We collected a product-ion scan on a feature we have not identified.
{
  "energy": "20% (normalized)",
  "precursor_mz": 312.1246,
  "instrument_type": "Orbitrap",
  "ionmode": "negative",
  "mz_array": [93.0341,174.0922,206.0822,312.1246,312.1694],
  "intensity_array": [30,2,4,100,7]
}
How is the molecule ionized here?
[M-H]-
Molecular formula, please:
C18H19NO4
Elucidated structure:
O=C(O)c1cccc(OCCN2CCOc3ccccc3C2)c1
